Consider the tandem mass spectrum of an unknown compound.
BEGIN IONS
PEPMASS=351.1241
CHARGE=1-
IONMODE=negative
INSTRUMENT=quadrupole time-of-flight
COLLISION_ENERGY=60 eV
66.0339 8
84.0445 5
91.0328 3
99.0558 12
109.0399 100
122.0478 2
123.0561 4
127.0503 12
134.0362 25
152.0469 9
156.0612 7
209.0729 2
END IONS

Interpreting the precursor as [M-H]- gives M = 351.1241 + 1.0073, i.e. 352.1314 Da.
Taking C14H20N6O3S from the 85 candidates at 10 ppm (-1.1 ppm error, RDBE 8).
So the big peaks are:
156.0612 C6H10N3S-, loss of C8H9N3O3
152.0469 C6H6N3O2-, loss of C8H13N3OS
134.0362 C6H4N3O-, loss of C8H15N3O2S
127.0503 C5H7N2O2-, loss of C9H12N4OS
109.0399 C5H5N2O-, loss of C9H14N4O2S
99.0558 C4H7N2O-, loss of C10H12N4O2S
66.0339 C4H4N-, loss of C10H15N5O3S
So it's Cc1noc(C2CC(O)CN2C(=O)Nc2nnc(C(C)(C)C)s2)n1, which fits C14H20N6O3S.
Isomeric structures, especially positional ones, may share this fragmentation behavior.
